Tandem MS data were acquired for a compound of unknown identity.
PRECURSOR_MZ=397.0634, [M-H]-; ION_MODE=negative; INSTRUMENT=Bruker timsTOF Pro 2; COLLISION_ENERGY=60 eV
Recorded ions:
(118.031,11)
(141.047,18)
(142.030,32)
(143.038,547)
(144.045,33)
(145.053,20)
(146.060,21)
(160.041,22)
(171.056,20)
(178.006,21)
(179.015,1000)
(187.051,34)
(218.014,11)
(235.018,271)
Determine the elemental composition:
C17H19ClN2O5S
SMILES:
COCCN(Cc1ccco1)S(=O)(=O)c1cc2c(cc1Cl)CCC(=O)N2
